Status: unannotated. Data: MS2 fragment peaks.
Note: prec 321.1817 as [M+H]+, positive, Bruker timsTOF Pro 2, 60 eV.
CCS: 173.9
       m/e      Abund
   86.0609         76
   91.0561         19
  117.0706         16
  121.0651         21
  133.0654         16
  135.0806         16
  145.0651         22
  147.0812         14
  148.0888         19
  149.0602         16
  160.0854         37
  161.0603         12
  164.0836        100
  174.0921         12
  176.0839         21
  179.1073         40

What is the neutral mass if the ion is [M+H]+? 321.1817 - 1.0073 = 320.1744 Da.
Tolerance 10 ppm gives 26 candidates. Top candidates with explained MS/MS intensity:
C17H24N2O4 +2.5 ppm, 96%
C15H21FN6O -5.2 ppm, 92%
C11H25N6O3P +5.8 ppm, 77%
C10H21FN8O3 +7.4 ppm, 79%
C12H22F2N6O2 -8.8 ppm, 73%
C17H24N2O4 accounts for the largest share of fragment intensity and is selected (+2.5 ppm, RDBE 7).
Fragment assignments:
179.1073 C11H15O2+, loss of C6H10N2O2
176.0839 C11H12O2+, loss of C6H13N2O2
164.0836 C10H12O2+, loss of C7H13N2O2
145.0651 C10H9O+, loss of C7H16N2O3
86.0609 C4H8NO+, loss of C13H17NO3
Structural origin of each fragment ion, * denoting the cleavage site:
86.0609 *C1CNCCO1
Match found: C17H24N2O4 / COc1cc2c(cc1OC)CCN(C(=O)C1CNCCO1)CC2
